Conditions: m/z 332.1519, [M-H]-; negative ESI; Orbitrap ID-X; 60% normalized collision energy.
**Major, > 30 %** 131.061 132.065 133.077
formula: C19H19N5O
precursor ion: C19H18N5O-
smiles: Cc1cc(NC(=O)c2ncnc3c2CCCC3)n(-c2ccccc2)n1
